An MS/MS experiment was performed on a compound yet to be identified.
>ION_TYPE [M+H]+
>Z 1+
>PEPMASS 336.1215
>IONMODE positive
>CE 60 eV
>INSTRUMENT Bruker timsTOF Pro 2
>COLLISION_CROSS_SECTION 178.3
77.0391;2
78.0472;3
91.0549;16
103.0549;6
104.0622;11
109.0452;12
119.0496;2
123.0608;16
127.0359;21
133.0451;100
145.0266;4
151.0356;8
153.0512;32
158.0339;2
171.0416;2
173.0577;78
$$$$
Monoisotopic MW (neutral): 335.1133. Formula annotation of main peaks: 173.0577 C9H8F3+; 153.0512 C9H7F2+; 133.0451 C9H6F+; 127.0359 C7H5F2+; 123.0608 C8H8F+. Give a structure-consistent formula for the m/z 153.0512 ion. C9H7F2+. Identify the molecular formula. C18H16F3NO2. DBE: 10. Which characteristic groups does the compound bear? amide, benzene ring, trifluoromethyl. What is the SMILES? Cc1cc(C(F)(F)F)ccc1CNC(=O)C1COc2ccccc21.
